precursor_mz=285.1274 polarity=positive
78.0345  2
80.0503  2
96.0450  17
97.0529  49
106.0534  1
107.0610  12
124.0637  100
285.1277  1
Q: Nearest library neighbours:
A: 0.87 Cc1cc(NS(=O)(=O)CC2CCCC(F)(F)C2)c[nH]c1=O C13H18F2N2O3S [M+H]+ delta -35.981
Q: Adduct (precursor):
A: [M+H]+
Q: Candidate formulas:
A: C13H17F5O (+0.6 ppm), C13H20N2O3S (+2.3 ppm), C14H21O4P (+8.4 ppm); 29 CHNOPSFCl formulas within 10 ppm
Q: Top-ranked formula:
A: C13H20N2O3S
Q: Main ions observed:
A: 124.0637 C6H8N2O+; 107.0610 C6H7N2+; 96.0450 C5H6NO+
Q: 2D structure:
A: Cc1cc(NS(=O)(=O)CCC2CCCC2)c[nH]c1=O
Q: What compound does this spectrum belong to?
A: 2-cyclopentyl-N-(5-methyl-6-oxo-1,6-dihydropyridin-3-yl)ethane-1-sulfonamide
Q: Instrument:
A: Bruker timsTOF Pro 2
Q: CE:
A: 40 eV
Q: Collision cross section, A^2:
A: 176.4
